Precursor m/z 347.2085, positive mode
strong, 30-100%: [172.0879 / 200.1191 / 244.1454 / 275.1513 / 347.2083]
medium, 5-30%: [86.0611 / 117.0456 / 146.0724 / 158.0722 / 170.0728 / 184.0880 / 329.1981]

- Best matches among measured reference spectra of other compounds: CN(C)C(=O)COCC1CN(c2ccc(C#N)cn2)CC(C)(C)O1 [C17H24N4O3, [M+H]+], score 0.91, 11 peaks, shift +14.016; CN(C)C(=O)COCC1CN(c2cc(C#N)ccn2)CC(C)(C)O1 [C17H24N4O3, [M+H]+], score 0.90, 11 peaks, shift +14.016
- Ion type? [M+H]+
- What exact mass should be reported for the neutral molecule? 346.2005
- Which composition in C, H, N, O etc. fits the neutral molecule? C18H26N4O3
- Which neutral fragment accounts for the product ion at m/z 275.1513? C4H8O
- Elucidated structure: Cc1ccc(N2CC(COCC(=O)N(C)C)OC(C)(C)C2)nc1C#N
- MS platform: Bruker timsTOF Pro 2
- Collision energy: 20/40/60 eV combined
- Collision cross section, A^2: 178.9
